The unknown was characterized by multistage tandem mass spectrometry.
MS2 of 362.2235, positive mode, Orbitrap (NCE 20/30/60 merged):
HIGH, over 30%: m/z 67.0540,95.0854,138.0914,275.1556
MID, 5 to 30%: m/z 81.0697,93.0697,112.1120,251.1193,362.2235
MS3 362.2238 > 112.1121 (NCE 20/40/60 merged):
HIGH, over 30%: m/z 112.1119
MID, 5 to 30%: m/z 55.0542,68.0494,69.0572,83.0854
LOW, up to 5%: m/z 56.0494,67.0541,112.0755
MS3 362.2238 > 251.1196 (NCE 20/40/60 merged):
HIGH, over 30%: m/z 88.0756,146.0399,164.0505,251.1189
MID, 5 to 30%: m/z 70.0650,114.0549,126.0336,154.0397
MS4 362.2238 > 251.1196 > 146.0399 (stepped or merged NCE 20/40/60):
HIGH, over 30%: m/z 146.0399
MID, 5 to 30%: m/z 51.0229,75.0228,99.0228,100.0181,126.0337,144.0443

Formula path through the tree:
C20H29FN3O2+ -(C13H15FN2O2)-> C7H14N+
C20H29FN3O2+ -(C7H13N)-> C13H16FN2O2+ -(C4H11NO2)-> C9H5FN+
Q: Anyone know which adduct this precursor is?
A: [M+H]+
Q: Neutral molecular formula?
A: C20H28FN3O2
Q: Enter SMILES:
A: O=C(NCC(c1ccccc1F)N1CCOCC1)N1CCC(C2CC2)C1
